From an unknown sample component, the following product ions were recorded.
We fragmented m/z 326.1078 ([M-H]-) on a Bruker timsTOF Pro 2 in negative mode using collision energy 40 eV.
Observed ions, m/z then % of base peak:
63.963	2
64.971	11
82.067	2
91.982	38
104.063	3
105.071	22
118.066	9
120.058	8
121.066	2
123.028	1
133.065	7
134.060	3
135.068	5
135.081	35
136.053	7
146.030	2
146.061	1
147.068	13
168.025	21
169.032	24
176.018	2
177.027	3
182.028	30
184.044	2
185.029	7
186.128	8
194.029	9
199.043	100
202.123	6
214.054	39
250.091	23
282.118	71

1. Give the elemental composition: C15H21NO5S
2. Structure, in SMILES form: COc1cc(C)cc(C)c1S(=O)(=O)N1CC(C)C(C(=O)O)C1
